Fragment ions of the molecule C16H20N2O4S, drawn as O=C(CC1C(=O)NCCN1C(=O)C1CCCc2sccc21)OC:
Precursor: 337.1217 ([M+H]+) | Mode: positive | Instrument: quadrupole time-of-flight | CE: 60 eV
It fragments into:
major (30-100%): [137.043 [C8H9S+]]
moderate (5-30%): [91.054	93.070	97.010 [C5H5S+]	99.056 [C4H7N2O+]	103.055	135.026 [C8H7S+]	139.037 [C7H7O3+]]
minor (0-5%): [71.060 [C3H7N2+]	77.038	109.009 [C6H5S+]	122.018 [C7H6S+]]
Ion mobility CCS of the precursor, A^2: 174.3
